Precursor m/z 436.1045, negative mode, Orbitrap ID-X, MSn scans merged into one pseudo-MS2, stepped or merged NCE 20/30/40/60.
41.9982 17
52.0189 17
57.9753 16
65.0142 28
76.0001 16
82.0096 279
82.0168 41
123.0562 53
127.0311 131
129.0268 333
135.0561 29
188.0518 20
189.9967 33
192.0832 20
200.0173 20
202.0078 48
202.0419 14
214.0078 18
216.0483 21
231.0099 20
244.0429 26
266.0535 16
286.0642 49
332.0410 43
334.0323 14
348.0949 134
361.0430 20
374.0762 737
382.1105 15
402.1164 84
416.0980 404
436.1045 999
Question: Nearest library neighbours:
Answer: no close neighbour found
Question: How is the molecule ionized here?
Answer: [M-H]-
Question: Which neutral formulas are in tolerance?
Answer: C19H18F3N5O2S (-3.6 ppm), C13H26ClF2N5O3S2 (-3.6 ppm), C17H12F5N9 (-4.1 ppm); 121 CHNOPSFCl formulas within 5 ppm
Question: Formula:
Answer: C19H18F3N5O2S
Question: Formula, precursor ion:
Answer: C19H17F3N5O2S-
Question: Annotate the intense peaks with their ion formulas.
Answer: 416.0980 C19H16F2N5O2S-; 402.1164 C19H15F3N5O2-; 374.0762 C18H14F2N3O2S-; 129.0268 C5H3F2N2-; 123.0562 C6H7N2O-
Question: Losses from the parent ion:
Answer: FH (hydrogen fluoride) to 416.0980, H2S (hydrogen sulfide) to 402.1164
Question: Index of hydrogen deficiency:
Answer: 12
Question: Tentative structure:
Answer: FC(F)c1cnc(C(=O)Nc2ccc(F)c(C34COC(C)C3CSC(N)=N4)c2)cn1
Question: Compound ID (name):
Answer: Elenbecestat
